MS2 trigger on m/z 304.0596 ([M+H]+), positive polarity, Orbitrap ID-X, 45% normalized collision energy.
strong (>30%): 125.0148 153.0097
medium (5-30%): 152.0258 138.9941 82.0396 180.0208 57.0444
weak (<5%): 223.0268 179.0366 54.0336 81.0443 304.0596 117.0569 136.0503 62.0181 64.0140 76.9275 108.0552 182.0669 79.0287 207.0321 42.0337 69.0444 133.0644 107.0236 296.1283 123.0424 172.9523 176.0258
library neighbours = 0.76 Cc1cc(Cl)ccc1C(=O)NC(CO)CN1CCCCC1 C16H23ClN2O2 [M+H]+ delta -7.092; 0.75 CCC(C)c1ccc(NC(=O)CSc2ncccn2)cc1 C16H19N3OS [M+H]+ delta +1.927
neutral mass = 303.0523
candidate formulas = C13H10ClN5O2 (+0.1 ppm), C13H9F4NO3 (+1.5 ppm), C16H11F2NOS (-2.0 ppm), C11H6FN7O3 (+2.3 ppm), C18H9NO4 (-2.8 ppm); 29 CHNOPSFCl formulas within 5 ppm
formula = C13H10ClN5O2
fragments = 153.0097 C8H6ClO+; 138.9941 C7H4ClO+; 125.0148 C7H6Cl+
diagnostic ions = 125.0148 = chlorobenzyl
smiles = Cn1nnc2c(=O)n(CC(=O)c3ccc(Cl)cc3)cnc21
